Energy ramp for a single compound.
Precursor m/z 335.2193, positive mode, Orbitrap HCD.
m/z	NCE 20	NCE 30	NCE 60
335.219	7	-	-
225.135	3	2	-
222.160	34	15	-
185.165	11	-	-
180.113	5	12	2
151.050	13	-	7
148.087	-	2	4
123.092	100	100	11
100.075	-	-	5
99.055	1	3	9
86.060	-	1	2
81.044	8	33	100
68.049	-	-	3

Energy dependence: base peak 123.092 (C7H11N2+) at low CE -> 81.044 (C4H5N2+) at high CE.
{"adduct": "[M+H]+", "formula": "C16H26N6O2", "smiles": "CCn1c(C2CC(OC)CN2Cc2ccnn2C(C)C)n[nH]c1=O"}
